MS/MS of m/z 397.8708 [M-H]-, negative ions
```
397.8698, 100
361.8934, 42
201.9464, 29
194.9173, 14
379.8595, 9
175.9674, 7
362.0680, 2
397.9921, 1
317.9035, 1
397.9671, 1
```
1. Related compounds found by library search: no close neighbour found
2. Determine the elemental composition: C13H6Cl5NO3
3. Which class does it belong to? Benzenoids > Benzene and substituted derivatives > Anilides
4. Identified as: Oxyclozanide
5. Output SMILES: O=C(Nc1cc(Cl)cc(Cl)c1O)c1c(O)c(Cl)cc(Cl)c1Cl
6. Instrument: Orbitrap ID-X
7. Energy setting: NCE 20%
